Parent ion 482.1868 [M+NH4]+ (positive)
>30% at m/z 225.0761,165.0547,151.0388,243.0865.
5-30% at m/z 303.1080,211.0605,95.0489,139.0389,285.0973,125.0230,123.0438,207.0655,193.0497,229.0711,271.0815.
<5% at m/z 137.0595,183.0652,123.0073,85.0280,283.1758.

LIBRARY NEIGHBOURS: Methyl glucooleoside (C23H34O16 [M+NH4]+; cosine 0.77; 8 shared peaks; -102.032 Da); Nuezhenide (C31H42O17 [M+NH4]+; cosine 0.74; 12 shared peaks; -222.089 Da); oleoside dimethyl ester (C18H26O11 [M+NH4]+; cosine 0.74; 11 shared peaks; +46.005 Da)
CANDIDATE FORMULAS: C19H28O13 (0.0 ppm), C19H27F3N4O2S2 (+0.5 ppm), C18H32ClF3N2O2S2 (-3.5 ppm), C16H28N6O6S2 (+3.9 ppm), C27H26FO4P (-5.0 ppm); 147 CHNOPSFCl formulas within 5 ppm
FORMULA: C19H28O13
CLASS: Prenol lipids / Terpene glycosides
NP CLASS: Terpenoids > Monoterpenoids > Secoiridoid monoterpenoids
NAME: Diderroside
SMILES: C(C)(=O)OC(C)C1C(OC2OC(CO)C(O)C(O)C2O)OC=C(C(=O)OC)C1CC(=O)O
REPORTED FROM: Calycophyllum spruceanum
INSTRUMENT: Orbitrap ID-X
COLLISION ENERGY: stepped or merged NCE 15/20/60
